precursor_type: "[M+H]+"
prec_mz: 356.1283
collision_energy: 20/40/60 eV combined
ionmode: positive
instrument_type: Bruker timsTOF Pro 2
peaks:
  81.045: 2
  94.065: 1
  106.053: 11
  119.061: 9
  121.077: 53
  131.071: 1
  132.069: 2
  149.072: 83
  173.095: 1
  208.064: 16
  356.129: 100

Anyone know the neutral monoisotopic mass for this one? 355.1200
Annotate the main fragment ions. 208.064 C10H11ClN3+; 149.072 C8H9N2O+; 121.077 C7H9N2+
Which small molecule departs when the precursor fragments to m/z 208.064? C8H8N2O
Which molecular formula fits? C18H18ClN5O
Putative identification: N-[4-(4-chlorophenyl)-5-methyl-1H-pyrazol-3-yl]-5H,6H,7H,8H-imidazo[1,2-a]pyridine-7-carboxamide
SMILES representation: Cc1[nH]nc(NC(=O)C2CCn3ccnc3C2)c1-c1ccc(Cl)cc1
